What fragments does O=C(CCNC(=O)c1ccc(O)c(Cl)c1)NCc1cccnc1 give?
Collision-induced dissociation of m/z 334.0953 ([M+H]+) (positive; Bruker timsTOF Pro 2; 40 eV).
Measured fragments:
<Mz>92.0500 99.0001 109.0765 126.9951 151.0873 154.9902 163.0875 180.1139</Mz>
<y>9 4 17 5 3 100 5 4</y>
Collision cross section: 173.1
